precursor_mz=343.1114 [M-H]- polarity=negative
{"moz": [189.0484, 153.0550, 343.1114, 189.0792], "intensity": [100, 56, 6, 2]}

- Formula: C18H20N2O3S
- What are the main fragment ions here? 189.0484 C10H9N2S-, 153.0550 C8H9O3-
- Suggested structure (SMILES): Cc1ccc(-c2csc(NC(=O)C3CCCCC3C(=O)O)n2)cc1
- Instrument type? Orbitrap ID-X
- CE: 20% (normalized)
